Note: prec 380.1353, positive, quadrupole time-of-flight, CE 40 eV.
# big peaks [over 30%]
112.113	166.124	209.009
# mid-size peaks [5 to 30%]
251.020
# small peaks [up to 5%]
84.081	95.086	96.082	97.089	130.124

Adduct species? [M+H]+. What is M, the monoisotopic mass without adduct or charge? 379.1274. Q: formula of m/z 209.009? C7H5ClF3N2+. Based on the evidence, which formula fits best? C16H21ClF3N3O2. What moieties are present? amide; alcohol; aniline nitrogen; pyridine; pyrrolidine; trifluoromethyl; aryl chloride. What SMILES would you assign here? CC(C)(O)C1CCCN1C(=O)CCNc1ncc(C(F)(F)F)cc1Cl. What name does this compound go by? 3-{[3-chloro-5-(trifluoromethyl)pyridin-2-yl]amino}-1-[2-(2-hydroxypropan-2-yl)pyrrolidin-1-yl]propan-1-one.
